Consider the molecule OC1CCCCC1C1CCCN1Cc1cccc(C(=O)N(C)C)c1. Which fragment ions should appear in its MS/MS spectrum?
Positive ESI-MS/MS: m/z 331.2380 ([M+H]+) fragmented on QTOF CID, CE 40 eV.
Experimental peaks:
intense, > 30 %: [119.049 [C8H7O+], 162.092 [C10H12NO+]]
moderate, 5–30 %: [231.150 [C14H19N2O+], 313.228 [C20H29N2O+], 91.055 [C7H7+], 150.128 [C10H16N+], 331.239 [C20H31N2O2+], 191.119 [C11H15N2O+]]
CCS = 179.1
